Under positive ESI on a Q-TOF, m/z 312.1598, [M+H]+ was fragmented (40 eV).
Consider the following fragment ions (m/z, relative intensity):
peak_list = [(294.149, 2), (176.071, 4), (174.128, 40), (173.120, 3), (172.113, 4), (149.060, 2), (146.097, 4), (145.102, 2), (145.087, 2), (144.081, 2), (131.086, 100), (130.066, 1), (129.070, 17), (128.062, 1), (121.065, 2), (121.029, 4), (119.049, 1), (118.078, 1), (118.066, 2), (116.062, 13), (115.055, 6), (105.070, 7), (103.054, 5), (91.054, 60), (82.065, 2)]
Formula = C19H21NO3
Smiles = O=C(O)c1ccccc1OCCN1CCC(c2ccccc2)C1
